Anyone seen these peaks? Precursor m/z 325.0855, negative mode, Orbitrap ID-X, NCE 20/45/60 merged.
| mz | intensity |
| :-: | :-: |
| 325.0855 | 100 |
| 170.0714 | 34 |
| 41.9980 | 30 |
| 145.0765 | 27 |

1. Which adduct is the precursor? [M-H]-
2. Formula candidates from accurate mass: C13H20ClFO6 (-1.4 ppm), C17H15ClN4O (-2.0 ppm), C10H11F5N6O (+4.1 ppm); 38 CHNOPSFCl formulas within 5 ppm
3. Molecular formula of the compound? C17H15ClN4O
4. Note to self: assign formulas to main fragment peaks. 170.0714 C10H8N3-, 145.0765 C9H9N2-, 41.9980 CNO-
5. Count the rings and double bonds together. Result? 12
6. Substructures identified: amide; benzene ring; pyridine; imidazole; aryl chloride
7. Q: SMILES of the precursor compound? Cc1ccn2c(C(=O)NN=Cc3ccc(Cl)cc3)c(C)nc2c1
